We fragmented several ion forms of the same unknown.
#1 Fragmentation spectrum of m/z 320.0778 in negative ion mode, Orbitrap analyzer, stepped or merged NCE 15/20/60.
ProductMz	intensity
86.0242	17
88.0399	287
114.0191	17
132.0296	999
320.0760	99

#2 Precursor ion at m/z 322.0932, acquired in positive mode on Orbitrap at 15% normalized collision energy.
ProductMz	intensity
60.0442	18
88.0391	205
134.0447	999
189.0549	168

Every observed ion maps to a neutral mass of 321.0851 from 320.0778 as [M-H]-, 321.0859 from 322.0932 as [M+H]+.
What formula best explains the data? C15H15NO7. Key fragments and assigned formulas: from the [M-H]- precursor, 132.0296 C4H6NO4-; 88.0399 C3H6NO2-. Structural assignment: Cc1cc(=O)oc2c(CN(CC(=O)O)CC(=O)O)c(O)ccc12. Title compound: Calcein Blue.
